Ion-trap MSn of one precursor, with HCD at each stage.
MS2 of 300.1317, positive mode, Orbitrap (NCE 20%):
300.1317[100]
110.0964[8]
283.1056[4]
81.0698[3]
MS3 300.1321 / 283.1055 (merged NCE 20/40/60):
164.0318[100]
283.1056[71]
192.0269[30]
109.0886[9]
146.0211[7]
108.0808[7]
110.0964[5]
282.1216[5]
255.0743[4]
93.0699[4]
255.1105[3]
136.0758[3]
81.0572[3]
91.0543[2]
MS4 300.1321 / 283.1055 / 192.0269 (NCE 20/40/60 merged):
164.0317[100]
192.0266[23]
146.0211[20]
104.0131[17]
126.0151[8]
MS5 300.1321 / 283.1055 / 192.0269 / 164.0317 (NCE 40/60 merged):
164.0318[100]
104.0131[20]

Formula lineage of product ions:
C14H17F3N3O+, minus H3N gives C14H14F3N2O+
adduct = [M+H]+
formula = C14H16F3N3O
smiles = N(C(=O)c1cc(C(F)(F)F)ccn1)C12CCCC1NCC2
name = N-{octahydrocyclopenta[b]pyrrol-3a-yl}-4-(trifluoromethyl)pyridine-2-carboxamide
